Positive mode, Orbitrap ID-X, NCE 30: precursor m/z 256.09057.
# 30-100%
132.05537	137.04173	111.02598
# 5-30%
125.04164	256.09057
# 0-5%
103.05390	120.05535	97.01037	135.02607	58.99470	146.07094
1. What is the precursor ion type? [M+H]+
2. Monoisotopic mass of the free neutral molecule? 255.0830
3. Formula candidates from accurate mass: C8H12F3N3O3 (+0.9 ppm), C14H13N3S (+1.1 ppm), C11H14FN3OS (-3.4 ppm), C6H17N5O2S2 (+3.6 ppm); 8 CHNOPSFCl formulas within 5 ppm
4. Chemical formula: C14H13N3S
5. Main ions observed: 137.04173 C8H9S+, 132.05537 C7H6N3+, 125.04164 C7H9S+, 111.02598 C6H7S+
6. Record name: 6-{4-methyl-4H,5H,6H,7H-thieno[3,2-c]pyridin-5-yl}pyridine-3-carbonitrile
7. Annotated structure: CC1c2ccsc2CCN1c1ccc(C#N)cn1
